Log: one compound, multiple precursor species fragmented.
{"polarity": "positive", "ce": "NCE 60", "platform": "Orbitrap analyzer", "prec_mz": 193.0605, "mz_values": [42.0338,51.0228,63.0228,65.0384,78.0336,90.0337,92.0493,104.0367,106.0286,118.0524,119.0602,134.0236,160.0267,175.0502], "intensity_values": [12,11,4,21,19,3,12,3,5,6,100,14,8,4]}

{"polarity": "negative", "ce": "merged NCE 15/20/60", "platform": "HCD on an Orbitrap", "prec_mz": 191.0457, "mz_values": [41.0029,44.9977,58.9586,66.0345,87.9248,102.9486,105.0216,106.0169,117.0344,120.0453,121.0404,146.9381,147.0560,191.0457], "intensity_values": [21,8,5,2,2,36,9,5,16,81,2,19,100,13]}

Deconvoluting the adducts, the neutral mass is 192.0532 from 193.0605 as [M+H]+, 192.0530 from 191.0457 as [M-H]-.
Empirical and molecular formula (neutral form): C9H8N2O3
Fragment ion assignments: from the [M-H]- precursor, 147.0560 C8H7N2O-; 44.9977 CHO2-
What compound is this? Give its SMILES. Cn1cc(-c2ccoc2C(=O)O)cn1
